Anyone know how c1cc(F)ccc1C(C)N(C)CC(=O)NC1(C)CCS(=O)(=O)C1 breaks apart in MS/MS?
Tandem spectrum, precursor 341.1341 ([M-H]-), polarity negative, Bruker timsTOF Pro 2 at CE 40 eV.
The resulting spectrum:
mz = np.array([63.963,78.987,250.148])
intensity = np.array([46,100,2])
label = ["O2S-","CH3O2S-","C14H19FN2O-"]
CCS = 179.7
